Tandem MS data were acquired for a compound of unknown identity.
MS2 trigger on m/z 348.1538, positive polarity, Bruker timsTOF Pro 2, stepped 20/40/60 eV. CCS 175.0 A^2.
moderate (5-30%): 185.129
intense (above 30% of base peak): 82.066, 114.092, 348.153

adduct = [M+H]+
formula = C15H20F3N3O3
smiles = COC1CC(C(=O)NCCOc2ncccc2C(F)(F)F)N(C)C1
